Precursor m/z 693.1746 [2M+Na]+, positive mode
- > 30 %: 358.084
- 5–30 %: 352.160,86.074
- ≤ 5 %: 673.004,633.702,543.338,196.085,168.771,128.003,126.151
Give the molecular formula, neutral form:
C17H18ClNO4
Which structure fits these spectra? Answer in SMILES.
O=C(NCC1(O)CCCCC1)c1cc(=O)c2cc(Cl)ccc2o1
MS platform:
Bruker timsTOF Pro 2
Which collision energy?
60 eV
Collision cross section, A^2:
244.1
